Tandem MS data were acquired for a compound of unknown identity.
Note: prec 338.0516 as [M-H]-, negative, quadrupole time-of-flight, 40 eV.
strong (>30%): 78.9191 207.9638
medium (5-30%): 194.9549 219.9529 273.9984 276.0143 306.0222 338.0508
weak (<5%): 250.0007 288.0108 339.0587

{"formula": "C14H18BrN3O2", "smiles": "COC1CC(CO)N(Cc2nc3cc(Br)ccc3[nH]2)C1"}
